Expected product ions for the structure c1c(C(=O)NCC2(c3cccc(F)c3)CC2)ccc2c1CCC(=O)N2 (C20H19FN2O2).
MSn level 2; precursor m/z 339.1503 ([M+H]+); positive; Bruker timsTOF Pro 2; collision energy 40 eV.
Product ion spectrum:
- Short [0-5%]: 121.0449, 148.0751
- Medium [5-30%]: 109.0450, 118.0657, 146.0604, 149.0769
- Tall [30-100%]: 174.0557
Collision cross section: 185.2
